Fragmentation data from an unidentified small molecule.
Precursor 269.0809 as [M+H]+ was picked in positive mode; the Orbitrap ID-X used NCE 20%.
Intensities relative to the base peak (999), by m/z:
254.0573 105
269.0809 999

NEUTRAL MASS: 268.0736
PRECURSOR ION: C16H13O4+
FRAGMENTS: 254.0573 C15H10O4+
NEUTRAL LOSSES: CH3 (a methyl radical) to 254.0573
FORMULA: C16H12O4
RDBE: 11
CLASS: Benzenoids / Anthracenes
SMILES: COc1c(C)c(O)cc2c1C(=O)c1ccccc1C2=O
NAME: Rubiadin 1-methyl ether
